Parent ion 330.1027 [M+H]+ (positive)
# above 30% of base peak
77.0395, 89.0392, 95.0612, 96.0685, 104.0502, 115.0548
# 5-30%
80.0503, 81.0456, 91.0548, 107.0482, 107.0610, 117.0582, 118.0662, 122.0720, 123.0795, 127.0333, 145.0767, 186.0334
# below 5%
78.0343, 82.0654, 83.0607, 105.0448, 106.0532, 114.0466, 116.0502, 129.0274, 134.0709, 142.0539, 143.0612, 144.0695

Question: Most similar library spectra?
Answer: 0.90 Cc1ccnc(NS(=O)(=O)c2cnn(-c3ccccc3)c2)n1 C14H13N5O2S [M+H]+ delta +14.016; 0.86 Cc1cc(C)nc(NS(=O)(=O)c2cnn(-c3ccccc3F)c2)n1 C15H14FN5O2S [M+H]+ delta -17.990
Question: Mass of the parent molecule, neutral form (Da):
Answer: 329.0946
Question: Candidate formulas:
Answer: C12H16FN5O3S (-1.1 ppm), C15H15N5O2S (+2.4 ppm), C19H17ClFNO (-8.6 ppm), C20H15N3S (-9.9 ppm); 65 CHNOPSFCl formulas within 10 ppm
Question: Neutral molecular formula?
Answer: C15H15N5O2S
Question: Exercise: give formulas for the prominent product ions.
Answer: 145.0767 C9H9N2+; 95.0612 C5H7N2+; 77.0395 C6H5+
Question: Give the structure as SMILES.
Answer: Cc1cc(C)nc(NS(=O)(=O)c2cnn(-c3ccccc3)c2)n1
Question: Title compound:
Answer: N-(4,6-dimethylpyrimidin-2-yl)-1-phenyl-1H-pyrazole-4-sulfonamide
Question: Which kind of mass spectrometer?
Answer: Bruker timsTOF Pro 2
Question: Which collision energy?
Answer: 60 eV
Question: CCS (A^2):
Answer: 180.2
